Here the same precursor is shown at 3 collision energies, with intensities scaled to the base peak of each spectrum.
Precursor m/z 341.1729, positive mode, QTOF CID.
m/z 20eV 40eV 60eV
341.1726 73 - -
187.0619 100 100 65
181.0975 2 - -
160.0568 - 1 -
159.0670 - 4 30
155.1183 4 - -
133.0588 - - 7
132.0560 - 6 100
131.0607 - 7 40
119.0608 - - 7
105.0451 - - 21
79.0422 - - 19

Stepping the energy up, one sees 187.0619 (C9H7N4O+) lose its lead to 132.0560 (C7H6N3+).
Q: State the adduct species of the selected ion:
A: [M+H]+
Q: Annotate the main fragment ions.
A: 187.0619 C9H7N4O+, 159.0670 C8H7N4+, 132.0560 C7H6N3+, 131.0607 C8H7N2+, 105.0451 C6H5N2+, 79.0422 C5H5N+
Q: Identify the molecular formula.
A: C17H20N6O2
Q: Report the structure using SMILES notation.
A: CN1CC2C(CCCN2C(=O)Nc2cnn(-c3ccncc3)c2)C1=O
